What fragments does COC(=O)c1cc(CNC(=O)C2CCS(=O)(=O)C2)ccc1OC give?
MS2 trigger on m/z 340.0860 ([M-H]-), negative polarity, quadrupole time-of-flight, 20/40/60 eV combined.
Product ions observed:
63.963  22 | 64.972  4 | 90.987  76 | 176.033  3 | 178.050  4 | 274.109  20 | 276.125  37 | 340.086  100
Collision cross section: 185.5
